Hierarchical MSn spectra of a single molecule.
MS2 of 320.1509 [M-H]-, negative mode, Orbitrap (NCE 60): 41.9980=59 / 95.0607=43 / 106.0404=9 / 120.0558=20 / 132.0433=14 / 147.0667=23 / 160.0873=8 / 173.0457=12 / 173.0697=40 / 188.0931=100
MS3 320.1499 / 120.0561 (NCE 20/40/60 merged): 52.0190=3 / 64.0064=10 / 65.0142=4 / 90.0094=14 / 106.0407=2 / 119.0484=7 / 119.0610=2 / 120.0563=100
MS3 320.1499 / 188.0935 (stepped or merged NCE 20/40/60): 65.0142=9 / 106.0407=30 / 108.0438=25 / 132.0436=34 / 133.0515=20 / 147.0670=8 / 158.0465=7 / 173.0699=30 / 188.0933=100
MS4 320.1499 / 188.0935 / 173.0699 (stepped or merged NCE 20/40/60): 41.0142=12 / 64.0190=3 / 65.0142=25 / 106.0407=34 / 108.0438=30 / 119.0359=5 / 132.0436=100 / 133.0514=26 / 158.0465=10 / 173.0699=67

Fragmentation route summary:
C18H18N5O-, minus C9H8O gives C9H10N5-, minus CH3 gives C8H7N5-
1. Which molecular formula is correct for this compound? C18H19N5O
2. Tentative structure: Cc1ccc(C)c(C(=O)Nc2cnc(-n3nc(C)cc3C)nc2)c1
